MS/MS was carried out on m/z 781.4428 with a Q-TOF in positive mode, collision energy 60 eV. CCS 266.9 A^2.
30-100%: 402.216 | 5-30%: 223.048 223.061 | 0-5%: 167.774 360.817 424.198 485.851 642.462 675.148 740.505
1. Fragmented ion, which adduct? [2M+Na]+
2. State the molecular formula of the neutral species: C23H29N3O2
3. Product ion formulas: 402.216 C23H29N3NaO2+; 223.048 C11H8N2NaO2+
4. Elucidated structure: O=C(CCc1nc2ccccc2c(=O)[nH]1)N1CCCC1CC1CC2CCC1C2
5. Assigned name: 2-{3-[2-({bicyclo[2.2.1]heptan-2-yl}methyl)pyrrolidin-1-yl]-3-oxopropyl}-3,4-dihydroquinazolin-4-one
